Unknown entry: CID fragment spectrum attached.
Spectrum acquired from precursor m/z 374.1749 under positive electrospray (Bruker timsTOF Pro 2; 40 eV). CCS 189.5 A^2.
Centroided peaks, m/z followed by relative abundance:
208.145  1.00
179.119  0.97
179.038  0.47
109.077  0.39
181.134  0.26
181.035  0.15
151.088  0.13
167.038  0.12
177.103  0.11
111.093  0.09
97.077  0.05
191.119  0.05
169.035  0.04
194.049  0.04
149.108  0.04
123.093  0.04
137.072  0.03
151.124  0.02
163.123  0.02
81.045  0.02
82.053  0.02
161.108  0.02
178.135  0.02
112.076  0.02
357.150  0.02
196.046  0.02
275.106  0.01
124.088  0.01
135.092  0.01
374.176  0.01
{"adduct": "[M+H]+", "formula": "C19H24ClN5O", "groups": "secondary amine, benzene ring, imidazole, aryl chloride", "smiles": "n1(CC)ccnc1C1OCCCC1NCc1nc2cc(Cl)ccc2n1C"}
